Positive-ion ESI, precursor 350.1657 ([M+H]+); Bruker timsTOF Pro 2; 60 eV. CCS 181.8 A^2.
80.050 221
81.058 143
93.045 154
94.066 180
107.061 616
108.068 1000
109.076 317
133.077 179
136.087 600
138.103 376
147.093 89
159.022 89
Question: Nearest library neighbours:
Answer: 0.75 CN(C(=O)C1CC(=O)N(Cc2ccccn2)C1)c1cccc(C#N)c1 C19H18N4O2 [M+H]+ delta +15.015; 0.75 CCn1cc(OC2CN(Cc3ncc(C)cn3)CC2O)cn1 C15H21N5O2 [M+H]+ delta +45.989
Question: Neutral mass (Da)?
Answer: 349.1572
Question: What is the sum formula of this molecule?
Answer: C16H23N5O2S
Question: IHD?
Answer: 8
Question: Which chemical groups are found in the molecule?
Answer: sulfonamide; imidazole; pyrimidine
Question: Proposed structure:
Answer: CCc1nc(S(=O)(=O)N(C)c2nc(C)cc(C)n2)cn1CC1CC1
